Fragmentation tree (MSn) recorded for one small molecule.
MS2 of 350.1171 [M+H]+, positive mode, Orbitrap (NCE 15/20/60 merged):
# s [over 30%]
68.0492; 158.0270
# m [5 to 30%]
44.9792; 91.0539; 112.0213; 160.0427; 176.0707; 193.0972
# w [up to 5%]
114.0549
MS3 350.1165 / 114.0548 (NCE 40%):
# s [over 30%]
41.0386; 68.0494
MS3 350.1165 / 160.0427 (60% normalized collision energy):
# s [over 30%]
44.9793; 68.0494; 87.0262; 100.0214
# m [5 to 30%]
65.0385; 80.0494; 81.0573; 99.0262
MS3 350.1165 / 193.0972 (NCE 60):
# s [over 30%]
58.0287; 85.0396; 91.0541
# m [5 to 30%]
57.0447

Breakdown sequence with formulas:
C16H20N3O4S+, minus C11H12N2O2S gives C5H8NO2+
C16H20N3O4S+, minus C10H10N2O2 gives C6H10NO2S+
C16H20N3O4S+, minus C6H7NO2S gives C10H13N2O2+
- Chemical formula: C16H19N3O4S
- What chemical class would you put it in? Organic acids and derivatives > Carboxylic acids and derivatives > Amino acids, peptides, and analogues
- Enter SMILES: CC1=C(C(=O)O)N2C(=O)C(NC(=O)C(N)C3=CCC=CC3)C2SC1
- Compound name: cephradine
